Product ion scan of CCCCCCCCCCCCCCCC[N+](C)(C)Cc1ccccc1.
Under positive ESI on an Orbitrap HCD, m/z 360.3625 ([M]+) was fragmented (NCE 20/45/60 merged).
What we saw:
58.0648 42
65.0383 3
91.0538 100
268.2994 17
360.3619 90
